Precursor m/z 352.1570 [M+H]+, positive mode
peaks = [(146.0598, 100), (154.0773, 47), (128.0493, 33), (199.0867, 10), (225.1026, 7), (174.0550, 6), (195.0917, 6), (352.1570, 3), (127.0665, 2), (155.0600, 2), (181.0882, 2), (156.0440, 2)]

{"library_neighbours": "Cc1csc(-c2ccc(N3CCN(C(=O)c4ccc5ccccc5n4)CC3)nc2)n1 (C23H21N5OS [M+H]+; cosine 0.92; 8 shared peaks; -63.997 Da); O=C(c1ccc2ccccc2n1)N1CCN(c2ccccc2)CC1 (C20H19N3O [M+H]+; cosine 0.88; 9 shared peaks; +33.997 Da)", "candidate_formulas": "C19H18FN5O (+0.5 ppm), C15H23F2NO6 (+1.1 ppm), C17H23FN3O2P (-4.2 ppm); 28 CHNOPSFCl formulas within 5 ppm", "formula": "C19H18FN5O", "fragments": "225.1026 C14H13N2O+, 199.0867 C12H11N2O+, 195.0917 C13H11N2+, 154.0773 C7H9FN3+, 128.0493 C9H6N+", "smiles": "c1cccc2c(C(=O)N3CCN(c4ncnc(C)c4F)CC3)nccc12", "instrument": "Orbitrap ID-X", "collision_energy": "NCE 45%"}
